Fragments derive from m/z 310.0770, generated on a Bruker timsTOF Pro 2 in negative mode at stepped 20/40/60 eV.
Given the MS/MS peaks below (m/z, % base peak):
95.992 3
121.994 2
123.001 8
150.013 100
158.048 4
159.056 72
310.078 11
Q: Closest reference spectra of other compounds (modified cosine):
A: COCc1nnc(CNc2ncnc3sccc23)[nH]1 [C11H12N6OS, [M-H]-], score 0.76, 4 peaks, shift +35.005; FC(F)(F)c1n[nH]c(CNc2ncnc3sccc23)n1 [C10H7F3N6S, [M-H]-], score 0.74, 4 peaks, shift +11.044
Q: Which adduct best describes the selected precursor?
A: [M-H]-
Q: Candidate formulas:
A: C15H13N5OS (+0.6 ppm), C6H17Cl2F2N7O (+1.0 ppm), C11H19Cl2F4N (+3.9 ppm), C12H11F2N5O3 (+4.1 ppm), C7H17F4N5S2 (-6.0 ppm); 52 CHNOPSFCl formulas within 10 ppm
Q: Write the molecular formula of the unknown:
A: C15H13N5OS
Q: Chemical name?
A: 5-[1-({thieno[2,3-d]pyrimidin-4-yl}amino)ethyl]-2,3-dihydro-1H-1,3-benzodiazol-2-one
Q: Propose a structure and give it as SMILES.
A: CC(Nc1ncnc2sccc12)c1ccc2[nH]c(=O)[nH]c2c1
